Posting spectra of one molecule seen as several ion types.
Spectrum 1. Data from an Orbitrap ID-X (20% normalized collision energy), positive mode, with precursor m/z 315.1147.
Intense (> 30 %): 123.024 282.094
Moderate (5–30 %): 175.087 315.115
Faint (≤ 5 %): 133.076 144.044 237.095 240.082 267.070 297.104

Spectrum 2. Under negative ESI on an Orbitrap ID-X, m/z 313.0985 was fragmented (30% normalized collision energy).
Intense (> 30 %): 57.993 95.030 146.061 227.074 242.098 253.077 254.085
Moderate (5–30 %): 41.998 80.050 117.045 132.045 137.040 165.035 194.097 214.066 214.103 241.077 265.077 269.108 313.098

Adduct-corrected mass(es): 314.1074 from 315.1147 as [M+H]+; 314.1058 from 313.0985 as [M-H]-.
FORMULA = C17H15FN2O3
FRAGMENTS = from the [M+H]+ precursor, 282.094 C17H13FNO2+; 267.070 C16H10FNO2+; 175.087 C10H11N2O+; 123.024 C7H4FO+
SMILES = Cn1cc(C=CC(=O)c2cccc(F)c2)cc1C=CC(=O)NO
